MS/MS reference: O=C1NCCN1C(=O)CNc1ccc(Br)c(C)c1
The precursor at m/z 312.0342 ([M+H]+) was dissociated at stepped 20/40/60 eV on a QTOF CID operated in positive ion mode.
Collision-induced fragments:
strong (>30%): 197.9914 [C8H9BrN+] 127.0506 [C5H7N2O2+]
medium (5-30%): 118.0658 [C8H8N+] 119.0730 [C8H9N+] 312.0344 [C12H15BrN3O2+] 87.0558 [C3H7N2O+] 91.0550 [C7H7+] 120.0811 [C8H10N+] 90.0473 [C7H6+] 99.0554 [C4H7N2O+]
weak (<5%): 168.9652 [C7H6Br+] 294.0226 [C12H13BrN3O+] 215.1059 [C12H13N3O+] 89.0390 [C7H5+]
Ion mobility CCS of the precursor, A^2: 163.7
